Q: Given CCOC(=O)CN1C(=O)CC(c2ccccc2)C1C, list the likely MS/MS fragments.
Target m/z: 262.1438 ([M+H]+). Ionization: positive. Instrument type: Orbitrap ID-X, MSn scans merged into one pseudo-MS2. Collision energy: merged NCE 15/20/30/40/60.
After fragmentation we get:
56.0494 14
65.0384 3
91.0541 21
105.0698 4
115.0541 10
116.0619 3
117.0698 11
128.0619 7
129.0697 4
131.0854 23
141.0698 3
143.0853 6
144.0568 4
145.0646 2
159.0802 11
160.1119 3
170.0963 2
188.1066 100
216.1016 12
262.1436 7
